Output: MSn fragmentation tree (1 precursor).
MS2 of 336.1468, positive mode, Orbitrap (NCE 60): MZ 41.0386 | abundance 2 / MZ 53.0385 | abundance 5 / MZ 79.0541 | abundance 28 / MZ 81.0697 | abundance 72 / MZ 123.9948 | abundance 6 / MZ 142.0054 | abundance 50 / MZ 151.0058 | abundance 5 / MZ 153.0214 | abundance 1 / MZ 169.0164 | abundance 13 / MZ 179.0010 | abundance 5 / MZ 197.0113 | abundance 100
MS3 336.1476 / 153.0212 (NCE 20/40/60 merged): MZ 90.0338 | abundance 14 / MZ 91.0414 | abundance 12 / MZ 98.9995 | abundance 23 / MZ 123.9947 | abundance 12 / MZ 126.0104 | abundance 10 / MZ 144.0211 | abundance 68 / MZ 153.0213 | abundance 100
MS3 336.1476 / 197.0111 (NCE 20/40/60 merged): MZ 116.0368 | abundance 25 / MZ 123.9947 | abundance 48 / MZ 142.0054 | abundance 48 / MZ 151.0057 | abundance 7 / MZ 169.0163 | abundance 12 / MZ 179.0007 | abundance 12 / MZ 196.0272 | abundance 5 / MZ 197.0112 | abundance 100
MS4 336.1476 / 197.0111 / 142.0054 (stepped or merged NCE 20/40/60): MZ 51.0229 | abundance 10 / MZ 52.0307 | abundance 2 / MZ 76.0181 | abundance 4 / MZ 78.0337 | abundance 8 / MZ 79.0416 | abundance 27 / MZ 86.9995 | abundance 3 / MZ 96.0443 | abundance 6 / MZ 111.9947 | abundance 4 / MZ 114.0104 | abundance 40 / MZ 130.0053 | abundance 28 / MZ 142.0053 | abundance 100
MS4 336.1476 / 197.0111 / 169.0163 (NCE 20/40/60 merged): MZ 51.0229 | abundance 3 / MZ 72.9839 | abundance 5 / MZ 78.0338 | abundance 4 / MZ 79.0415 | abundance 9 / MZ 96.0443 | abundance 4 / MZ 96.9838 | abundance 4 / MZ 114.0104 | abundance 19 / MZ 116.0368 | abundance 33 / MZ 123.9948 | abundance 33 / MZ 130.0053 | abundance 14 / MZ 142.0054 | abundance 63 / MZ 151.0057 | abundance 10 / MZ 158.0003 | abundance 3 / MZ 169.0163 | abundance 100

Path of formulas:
C17H23ClN3O2+, minus C10H17NO2 gives C7H6ClN2+
{"adduct": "[M+H]+", "formula": "C17H22ClN3O2", "smiles": "CC(C)OC1CCC(NC(=O)c2ncc3cc(Cl)ccn23)CC1"}
